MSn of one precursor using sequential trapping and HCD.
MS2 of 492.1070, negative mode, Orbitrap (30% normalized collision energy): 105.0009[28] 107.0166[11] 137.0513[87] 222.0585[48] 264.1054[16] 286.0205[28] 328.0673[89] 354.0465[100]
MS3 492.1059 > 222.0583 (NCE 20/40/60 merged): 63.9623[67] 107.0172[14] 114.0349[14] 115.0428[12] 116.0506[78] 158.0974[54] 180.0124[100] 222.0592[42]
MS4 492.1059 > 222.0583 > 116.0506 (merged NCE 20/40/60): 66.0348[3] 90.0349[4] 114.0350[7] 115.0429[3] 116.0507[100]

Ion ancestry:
C22H23FN3O5S2- -(C11H11FN2O3S)-> C11H12NO2S-
Question: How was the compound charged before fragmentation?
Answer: [M-H]-
Question: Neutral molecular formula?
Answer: C22H24FN3O5S2
Question: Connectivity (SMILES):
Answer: CCCS(=O)(=O)c1c(S(=O)(=O)CCC)c2ccccn2c1C(=O)NN=Cc1cccc(F)c1
